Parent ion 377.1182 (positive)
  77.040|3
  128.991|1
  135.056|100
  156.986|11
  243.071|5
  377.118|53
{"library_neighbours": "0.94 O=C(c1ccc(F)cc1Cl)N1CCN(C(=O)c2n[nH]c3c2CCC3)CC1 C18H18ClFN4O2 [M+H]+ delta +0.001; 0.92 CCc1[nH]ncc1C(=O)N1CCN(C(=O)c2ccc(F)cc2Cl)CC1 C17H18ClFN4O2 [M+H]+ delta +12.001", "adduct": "[M+H]+", "formula": "C18H18ClFN4O2", "precursor_ion": "C18H19ClFN4O2+", "fragments": "243.071 C11H13ClFN2O+, 156.986 C7H3ClFO+", "smiles": "c1ccc(Cl)c(C(=O)N2CCN(C(=O)c3n[nH]c4c3CCC4)CC2)c1F", "instrument": "Bruker timsTOF Pro 2", "collision_energy": "stepped 20/40/60 eV", "ccs": "185.6"}
